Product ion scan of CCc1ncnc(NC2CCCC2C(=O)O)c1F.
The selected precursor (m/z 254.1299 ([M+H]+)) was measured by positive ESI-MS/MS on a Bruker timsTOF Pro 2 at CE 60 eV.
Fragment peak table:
Abundant (> 30 %):
153.0338, 127.0543
Less abundant (5–30 %):
100.0436, 168.0572, 142.0782, 98.0279, 99.0355, 125.0487
Low abundance (≤ 5 %):
146.0719, 126.0589, 160.0873, 73.0328, 71.0173
CCS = 157.5
